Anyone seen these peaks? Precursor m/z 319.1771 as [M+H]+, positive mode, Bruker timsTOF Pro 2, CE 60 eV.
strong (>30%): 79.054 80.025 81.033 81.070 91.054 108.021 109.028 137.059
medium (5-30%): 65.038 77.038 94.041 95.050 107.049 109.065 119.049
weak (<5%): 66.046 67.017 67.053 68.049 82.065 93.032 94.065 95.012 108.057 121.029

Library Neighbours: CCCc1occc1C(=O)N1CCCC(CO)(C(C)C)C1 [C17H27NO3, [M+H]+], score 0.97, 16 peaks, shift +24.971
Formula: C16H22N4O3
Precursor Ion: C16H23N4O3+
Smiles: CCCc1occc1C(=O)N1CC(OC)C(c2cn(C)nn2)C1
